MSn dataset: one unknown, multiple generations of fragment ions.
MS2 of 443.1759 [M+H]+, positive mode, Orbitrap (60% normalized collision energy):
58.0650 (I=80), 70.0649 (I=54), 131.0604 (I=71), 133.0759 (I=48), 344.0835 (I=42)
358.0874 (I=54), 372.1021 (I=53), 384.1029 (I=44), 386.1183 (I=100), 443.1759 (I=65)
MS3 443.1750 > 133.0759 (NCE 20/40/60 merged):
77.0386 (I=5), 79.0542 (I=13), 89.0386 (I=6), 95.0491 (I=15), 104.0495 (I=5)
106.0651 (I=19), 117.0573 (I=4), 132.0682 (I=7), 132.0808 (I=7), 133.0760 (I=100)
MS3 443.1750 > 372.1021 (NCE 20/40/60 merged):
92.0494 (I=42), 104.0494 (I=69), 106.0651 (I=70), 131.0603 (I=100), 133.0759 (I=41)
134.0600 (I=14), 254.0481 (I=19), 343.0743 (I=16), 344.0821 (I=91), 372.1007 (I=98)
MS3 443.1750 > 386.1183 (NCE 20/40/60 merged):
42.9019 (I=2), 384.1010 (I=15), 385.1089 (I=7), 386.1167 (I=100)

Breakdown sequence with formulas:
C25H24ClN6+ -(C4H9N)-> C21H15ClN5+
C25H24ClN6+ -(C3H7N)-> C22H17ClN5+
Question: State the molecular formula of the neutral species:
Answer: C25H23ClN6
Question: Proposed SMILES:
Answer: CN1CCN(c2ccc3nc(-c4ccc5nc(-c6ccc(Cl)cc6)[nH]c5c4)[nH]c3c2)CC1
